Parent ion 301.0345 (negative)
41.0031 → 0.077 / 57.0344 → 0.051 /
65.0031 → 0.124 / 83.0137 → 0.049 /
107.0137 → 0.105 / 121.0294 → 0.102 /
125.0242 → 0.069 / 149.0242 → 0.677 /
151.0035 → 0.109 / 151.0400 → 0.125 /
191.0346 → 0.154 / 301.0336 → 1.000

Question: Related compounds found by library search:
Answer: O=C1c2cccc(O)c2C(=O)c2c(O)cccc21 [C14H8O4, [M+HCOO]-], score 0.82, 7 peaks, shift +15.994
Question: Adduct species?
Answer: [M-H]-
Question: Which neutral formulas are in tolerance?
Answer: C10H11ClN4O5 (-0.1 ppm), C9H11N4O6P (+0.5 ppm), C10H19ClO4S2 (+1.5 ppm), C15H10O7 (-2.9 ppm); 33 CHNOPSFCl formulas within 5 ppm
Question: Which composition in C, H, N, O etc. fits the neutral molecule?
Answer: C15H10O7
Question: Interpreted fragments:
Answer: 151.0400 C8H7O3-; 151.0035 C7H3O4-; 149.0242 C8H5O3-
Question: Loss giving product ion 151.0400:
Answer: C7H2O4
Question: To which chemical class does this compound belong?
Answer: Aurone flavonoids
Question: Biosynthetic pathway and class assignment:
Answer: Shikimates and Phenylpropanoids / Flavonoids / Aurones
Question: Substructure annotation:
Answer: ketone, phenol, benzene ring
Question: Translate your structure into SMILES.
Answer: O=C1C(=Cc2cc(O)c(O)c(O)c2)Oc2cc(O)cc(O)c21
Question: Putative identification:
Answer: Bracteatin
Question: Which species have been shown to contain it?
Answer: Ophiorrhiza bracteata, Ophiorrhiza blumeana
Question: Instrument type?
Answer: Orbitrap ID-X, MSn scans merged into one pseudo-MS2
Question: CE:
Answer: NCE 20/40/45/60 merged
